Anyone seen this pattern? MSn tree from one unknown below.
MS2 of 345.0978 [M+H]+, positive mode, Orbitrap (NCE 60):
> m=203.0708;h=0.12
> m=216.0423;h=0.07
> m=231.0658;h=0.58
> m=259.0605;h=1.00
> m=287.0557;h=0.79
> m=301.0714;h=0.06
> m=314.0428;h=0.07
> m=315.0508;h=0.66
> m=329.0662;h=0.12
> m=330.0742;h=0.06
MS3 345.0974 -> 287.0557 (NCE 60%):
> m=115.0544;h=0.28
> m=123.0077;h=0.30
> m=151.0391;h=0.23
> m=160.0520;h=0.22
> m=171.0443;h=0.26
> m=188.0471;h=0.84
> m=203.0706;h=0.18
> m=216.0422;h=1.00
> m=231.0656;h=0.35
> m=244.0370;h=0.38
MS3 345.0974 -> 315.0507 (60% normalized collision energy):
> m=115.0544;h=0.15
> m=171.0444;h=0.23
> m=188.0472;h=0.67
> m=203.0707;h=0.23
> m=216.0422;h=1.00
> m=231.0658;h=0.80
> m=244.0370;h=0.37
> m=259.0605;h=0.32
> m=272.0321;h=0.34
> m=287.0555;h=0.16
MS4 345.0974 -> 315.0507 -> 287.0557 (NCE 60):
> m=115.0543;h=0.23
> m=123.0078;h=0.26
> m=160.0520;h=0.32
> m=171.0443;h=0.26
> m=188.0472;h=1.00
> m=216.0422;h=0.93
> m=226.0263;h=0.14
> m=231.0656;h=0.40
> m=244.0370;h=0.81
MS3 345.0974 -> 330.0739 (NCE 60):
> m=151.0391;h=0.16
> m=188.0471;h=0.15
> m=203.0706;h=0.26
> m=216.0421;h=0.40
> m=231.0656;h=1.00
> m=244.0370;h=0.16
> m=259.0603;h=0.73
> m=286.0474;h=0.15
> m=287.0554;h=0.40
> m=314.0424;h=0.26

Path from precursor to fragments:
C18H17O7+ -(C3H6O)-> C15H11O6+
C18H17O7+ -(C2H6)-> C16H11O7+ -(CO)-> C15H11O6+
C18H17O7+ -(CH3)-> C17H14O7+
What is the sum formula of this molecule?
C18H16O7
What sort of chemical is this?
Flavonoids / O-methylated flavonoids
Proper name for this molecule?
Pachypodol
Structure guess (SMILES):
COc1cc(O)c2c(=O)c(OC)c(-c3ccc(O)c(OC)c3)oc2c1
